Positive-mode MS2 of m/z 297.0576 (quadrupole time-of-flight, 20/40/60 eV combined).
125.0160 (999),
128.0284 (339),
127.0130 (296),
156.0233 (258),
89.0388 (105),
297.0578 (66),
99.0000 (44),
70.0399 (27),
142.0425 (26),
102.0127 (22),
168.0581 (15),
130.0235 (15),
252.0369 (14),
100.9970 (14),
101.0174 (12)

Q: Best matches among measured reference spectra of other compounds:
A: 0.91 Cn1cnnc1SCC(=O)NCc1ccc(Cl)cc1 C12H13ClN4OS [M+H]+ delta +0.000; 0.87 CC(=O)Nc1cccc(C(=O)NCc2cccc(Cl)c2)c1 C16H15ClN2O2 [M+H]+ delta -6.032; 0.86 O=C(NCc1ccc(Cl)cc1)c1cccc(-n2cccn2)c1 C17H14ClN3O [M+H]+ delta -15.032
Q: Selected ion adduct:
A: [M+H]+
Q: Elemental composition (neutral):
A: C12H13ClN4OS
Q: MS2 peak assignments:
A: 156.0233 C5H6N3OS+, 128.0284 C4H6N3S+, 125.0160 C7H6Cl+, 89.0388 C7H5+
Q: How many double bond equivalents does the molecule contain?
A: 8
Q: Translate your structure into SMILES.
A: CC(Sc1nnc[nH]1)C(=O)NCc1ccc(Cl)cc1
Q: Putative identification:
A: N-[(4-chlorophenyl)methyl]-2-(4H-1,2,4-triazol-3-ylsulfanyl)propanamide
